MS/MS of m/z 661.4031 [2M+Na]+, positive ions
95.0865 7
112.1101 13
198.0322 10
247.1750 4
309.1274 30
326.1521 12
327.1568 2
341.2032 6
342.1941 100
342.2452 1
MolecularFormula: C18H26FN3O. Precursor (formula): C36H52F2N6NaO2+. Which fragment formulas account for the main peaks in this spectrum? 198.0322 C10H6FNNaO+; 112.1101 C7H14N+. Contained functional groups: amide; primary amine; tertiary amine; benzene ring; piperidine; aryl fluoride. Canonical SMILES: NC1CCN(C(=O)C2CCCCN2Cc2ccc(F)cc2)CC1. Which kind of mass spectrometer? Bruker timsTOF Pro 2. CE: 60 eV. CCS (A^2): 249.3.
